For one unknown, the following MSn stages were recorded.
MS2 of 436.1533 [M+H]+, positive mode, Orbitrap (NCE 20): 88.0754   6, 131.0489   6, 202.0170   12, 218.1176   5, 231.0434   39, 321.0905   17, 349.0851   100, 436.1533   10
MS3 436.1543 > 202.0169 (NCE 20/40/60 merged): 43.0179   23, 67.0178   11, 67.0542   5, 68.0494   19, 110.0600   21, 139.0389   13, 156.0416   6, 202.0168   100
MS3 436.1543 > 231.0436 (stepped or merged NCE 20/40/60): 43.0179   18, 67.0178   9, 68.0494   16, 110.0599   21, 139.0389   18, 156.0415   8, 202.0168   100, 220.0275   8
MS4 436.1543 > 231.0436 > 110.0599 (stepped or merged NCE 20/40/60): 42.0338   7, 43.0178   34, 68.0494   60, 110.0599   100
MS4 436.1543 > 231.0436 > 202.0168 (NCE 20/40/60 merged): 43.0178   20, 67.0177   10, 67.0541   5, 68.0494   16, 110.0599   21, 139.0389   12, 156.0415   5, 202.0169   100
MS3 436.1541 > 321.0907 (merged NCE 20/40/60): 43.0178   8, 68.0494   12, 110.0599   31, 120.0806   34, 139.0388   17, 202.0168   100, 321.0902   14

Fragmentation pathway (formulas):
C20H26N3O6S+ -(C13H18N2O2)-> C7H8NO4S+
C20H26N3O6S+ -(C12H15NO2)-> C8H11N2O4S+ -(C2H3NO3S)-> C6H8NO+
C20H26N3O6S+ -(C12H15NO2)-> C8H11N2O4S+ -(CH3N)-> C7H8NO4S+
C20H26N3O6S+ -(C5H9NO2)-> C15H17N2O4S+
So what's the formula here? C20H25N3O6S. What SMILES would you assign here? Cc1oc(C)c(S(N)(=O)=O)c1C(=O)NCC(C(=O)N1CCOCC1)c1ccccc1.
